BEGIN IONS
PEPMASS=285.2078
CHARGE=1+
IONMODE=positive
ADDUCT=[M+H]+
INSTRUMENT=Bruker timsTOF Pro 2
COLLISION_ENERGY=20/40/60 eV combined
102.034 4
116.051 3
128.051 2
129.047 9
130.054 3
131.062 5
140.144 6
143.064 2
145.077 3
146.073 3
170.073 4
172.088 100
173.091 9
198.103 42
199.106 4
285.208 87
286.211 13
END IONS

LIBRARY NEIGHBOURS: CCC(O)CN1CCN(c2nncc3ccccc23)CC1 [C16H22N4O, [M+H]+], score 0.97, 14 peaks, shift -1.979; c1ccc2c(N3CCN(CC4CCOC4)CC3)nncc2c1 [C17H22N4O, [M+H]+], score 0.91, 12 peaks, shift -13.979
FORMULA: C17H24N4
PRECURSOR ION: C17H25N4+
SMILES: CCC(C)CN1CCN(c2nncc3ccccc23)CC1
NAME: 1-[4-(2-methylbutyl)piperazin-1-yl]phthalazine
